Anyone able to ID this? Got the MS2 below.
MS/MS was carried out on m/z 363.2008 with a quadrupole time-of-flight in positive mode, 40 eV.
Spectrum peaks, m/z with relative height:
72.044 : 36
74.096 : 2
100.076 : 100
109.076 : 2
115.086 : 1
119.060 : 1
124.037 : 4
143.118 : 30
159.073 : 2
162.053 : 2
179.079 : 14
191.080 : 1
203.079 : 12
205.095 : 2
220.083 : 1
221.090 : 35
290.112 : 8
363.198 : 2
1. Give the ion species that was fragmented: [M+H]+
2. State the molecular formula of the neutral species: C16H25F3N4O2
3. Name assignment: 3-[3,5-dimethyl-1-(2,2,2-trifluoroethyl)-1H-pyrazol-4-yl]-N,N-diethylmorpholine-4-carboxamide
4. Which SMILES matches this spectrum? CCN(CC)C(=O)N1CCOCC1c1c(C)nn(CC(F)(F)F)c1C
